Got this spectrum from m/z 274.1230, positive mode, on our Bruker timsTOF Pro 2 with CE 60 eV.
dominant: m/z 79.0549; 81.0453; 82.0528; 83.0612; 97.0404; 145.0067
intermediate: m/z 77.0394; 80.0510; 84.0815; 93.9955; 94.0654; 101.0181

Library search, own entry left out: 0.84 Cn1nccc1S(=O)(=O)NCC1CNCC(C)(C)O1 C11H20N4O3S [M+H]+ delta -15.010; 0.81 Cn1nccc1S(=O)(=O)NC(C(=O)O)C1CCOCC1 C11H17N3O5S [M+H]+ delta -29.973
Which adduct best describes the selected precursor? [M+H]+
Formula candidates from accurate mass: C19H15NO (+1.3 ppm), C11H16F5NO (+1.9 ppm), C11H19N3O3S (+3.7 ppm), C11H19F4NS (-6.3 ppm); 24 CHNOPSFCl formulas within 10 ppm
Candidate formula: C11H19N3O3S
Annotate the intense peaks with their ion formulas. 145.0067 C4H5N2O2S+; 83.0612 C4H7N2+; 82.0528 C4H6N2+; 81.0453 C4H5N2+; 79.0549 C6H7+
Proposed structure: C1CCOCC1CN(C)S(=O)(=O)c1ccnn1C
